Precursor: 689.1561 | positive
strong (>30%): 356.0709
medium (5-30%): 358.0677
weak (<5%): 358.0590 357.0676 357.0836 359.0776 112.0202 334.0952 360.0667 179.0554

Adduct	[2M+Na]+
Formula	C12H19N3O4S2
Fragments	356.0709 C12H19N3NaO4S2+
Groups	amide, sulfonamide, thiophene
Smiles	C(=O)(CN(C)S(=O)(=O)c1ccc(CNC(C)=O)s1)N(C)C
Instrument	Bruker timsTOF Pro 2
Collision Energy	20/40/60 eV combined
Ccs	244.8
